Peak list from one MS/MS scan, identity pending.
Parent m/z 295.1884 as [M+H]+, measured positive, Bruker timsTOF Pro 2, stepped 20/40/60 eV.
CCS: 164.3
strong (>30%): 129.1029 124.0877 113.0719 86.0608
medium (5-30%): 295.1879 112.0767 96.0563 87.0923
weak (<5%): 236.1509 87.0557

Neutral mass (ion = [M+H]+): 295.1884 - 1.0073 = 294.1811 Da.
My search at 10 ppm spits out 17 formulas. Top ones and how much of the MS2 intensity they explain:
C10H23FN6O3 -1.5 ppm, 100%
C13H22N6O2 +2.4 ppm, 100%
C11H27N4O3P -3.2 ppm, 59%
C10H26N6O2S -9.1 ppm, 58%
Parsimony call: C13H22N6O2 (+2.4 ppm, RDBE 6) beats C10H23FN6O3, which covers the fragments equally but needs more heteroatom kinds.
Peak-by-peak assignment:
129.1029 C6H13N2O+, loss of C7H10N4O
124.0877 C6H10N3+, loss of C7H13N3O2
113.0719 C5H9N2O+, loss of C8H14N4O
96.0563 C4H6N3+, loss of C9H17N3O2
86.0608 C4H8NO+, loss of C9H15N5O
Cleaved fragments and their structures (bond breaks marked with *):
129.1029 *N1CCNC(=O)CC1C
124.0877 *Cc1nn(CC)nc1C
113.0719 *C1CC(=O)NCCN1*
Match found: C13H22N6O2 / n1c(CNC(=O)N2CCNC(=O)CC2C)c(C)nn1CC
